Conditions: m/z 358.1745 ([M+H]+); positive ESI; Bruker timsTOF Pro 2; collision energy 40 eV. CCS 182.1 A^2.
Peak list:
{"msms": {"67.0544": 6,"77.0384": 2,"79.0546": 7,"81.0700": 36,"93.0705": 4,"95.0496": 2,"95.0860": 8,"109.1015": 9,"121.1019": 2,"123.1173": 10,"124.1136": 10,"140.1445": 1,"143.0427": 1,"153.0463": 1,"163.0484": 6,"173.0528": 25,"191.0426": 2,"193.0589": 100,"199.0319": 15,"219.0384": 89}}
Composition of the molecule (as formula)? C17H22F3N3O2. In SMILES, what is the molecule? CC(C)C1N(C(=O)Nc2cccn(CC(F)(F)F)c2=O)CC12CCC2.
